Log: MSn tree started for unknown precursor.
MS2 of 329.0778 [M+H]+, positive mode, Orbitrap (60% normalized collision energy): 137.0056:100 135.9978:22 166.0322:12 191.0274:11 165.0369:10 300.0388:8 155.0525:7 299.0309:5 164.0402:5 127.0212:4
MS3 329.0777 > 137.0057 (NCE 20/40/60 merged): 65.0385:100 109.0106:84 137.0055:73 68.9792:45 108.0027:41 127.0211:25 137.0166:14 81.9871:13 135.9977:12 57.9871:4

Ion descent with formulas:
C17H17N2OS2+ -(C10H12N2S)-> C7H5OS+
Formula	C17H16N2OS2
Smiles	CCSc1cccc(C(=O)Nc2ccc3nc(C)sc3c2)c1
